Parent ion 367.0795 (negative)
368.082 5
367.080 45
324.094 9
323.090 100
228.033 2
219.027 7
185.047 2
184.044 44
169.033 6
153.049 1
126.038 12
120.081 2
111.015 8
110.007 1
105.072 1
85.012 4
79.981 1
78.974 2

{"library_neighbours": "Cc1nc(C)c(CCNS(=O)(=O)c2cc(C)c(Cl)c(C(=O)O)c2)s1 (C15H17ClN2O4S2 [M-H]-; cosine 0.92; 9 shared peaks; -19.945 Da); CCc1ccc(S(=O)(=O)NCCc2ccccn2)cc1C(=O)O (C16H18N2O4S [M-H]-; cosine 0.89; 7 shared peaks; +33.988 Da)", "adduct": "[M-H]-", "neutral_mass": "368.0864", "formula": "C16H20N2O4S2", "precursor_ion": "C16H19N2O4S2-", "fragments": "323.090 C15H19N2O2S2-, 184.044 C8H10NO2S-, 169.033 C8H9O2S-, 126.038 C6H8NS-, 111.015 C5H5NS-", "groups": "carboxylic acid, sulfonamide, benzene ring, thiazole", "smiles": "Cc1nc(C)c(CCNS(=O)(=O)c2cc(C(=O)O)c(C)cc2C)s1", "instrument": "Bruker timsTOF Pro 2", "collision_energy": "stepped 20/40/60 eV", "ccs": "184.3"}
